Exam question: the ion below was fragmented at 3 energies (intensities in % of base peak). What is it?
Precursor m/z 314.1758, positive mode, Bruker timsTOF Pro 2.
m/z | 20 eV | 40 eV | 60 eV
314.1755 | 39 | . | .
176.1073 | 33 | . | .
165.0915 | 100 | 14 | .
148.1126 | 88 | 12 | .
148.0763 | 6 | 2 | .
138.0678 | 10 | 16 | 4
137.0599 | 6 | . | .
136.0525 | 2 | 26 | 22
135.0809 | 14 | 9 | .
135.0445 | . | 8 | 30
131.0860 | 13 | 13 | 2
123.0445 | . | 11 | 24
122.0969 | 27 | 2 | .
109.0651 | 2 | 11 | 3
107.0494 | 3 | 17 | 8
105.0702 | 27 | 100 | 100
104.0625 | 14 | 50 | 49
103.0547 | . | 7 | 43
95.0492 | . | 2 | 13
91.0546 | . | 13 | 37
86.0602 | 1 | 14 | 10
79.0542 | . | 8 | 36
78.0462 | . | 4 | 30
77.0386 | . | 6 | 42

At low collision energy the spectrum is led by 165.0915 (C10H13O2+); at high energy, 105.0702 (C8H9+) takes over.
Adduct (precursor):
[M+H]+
Write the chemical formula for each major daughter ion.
176.1073 C11H14NO+, 165.0915 C10H13O2+, 148.1126 C10H14N+, 138.0678 C8H10O2+, 136.0525 C8H8O2+, 135.0809 C9H11O+, 135.0445 C8H7O2+, 123.0445 C7H7O2+
Which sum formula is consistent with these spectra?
C19H23NO3
SMILES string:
COc1cc(C)ccc1OC(C)C(=O)NCCc1ccccc1
